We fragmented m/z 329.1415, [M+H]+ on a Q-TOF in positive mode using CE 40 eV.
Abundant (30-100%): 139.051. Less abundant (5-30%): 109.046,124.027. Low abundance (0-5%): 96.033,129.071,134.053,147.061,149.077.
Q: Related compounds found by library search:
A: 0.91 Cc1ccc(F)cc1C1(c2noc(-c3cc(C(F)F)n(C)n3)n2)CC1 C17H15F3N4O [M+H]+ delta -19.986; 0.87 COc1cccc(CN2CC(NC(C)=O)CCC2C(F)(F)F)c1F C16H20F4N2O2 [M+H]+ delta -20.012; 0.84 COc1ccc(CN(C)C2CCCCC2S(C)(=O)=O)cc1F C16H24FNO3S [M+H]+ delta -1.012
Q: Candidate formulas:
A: C17H17FN4O2 (+2.0 ppm), C17H20N4OS (-4.8 ppm), C14H18F6N2 (-9.7 ppm); 51 CHNOPSFCl formulas within 10 ppm
Q: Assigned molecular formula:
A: C17H17FN4O2
Q: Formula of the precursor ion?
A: C17H18FN4O2+
Q: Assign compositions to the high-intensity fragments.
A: 149.077 C10H10F+; 134.053 C9H7F+; 109.046 C7H6F+
Q: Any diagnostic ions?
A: 109.046 = fluorobenzyl
Q: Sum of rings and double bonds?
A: 11
Q: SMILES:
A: COc1cc(-c2nc(C3(c4cc(F)ccc4C)CC3)no2)nn1C
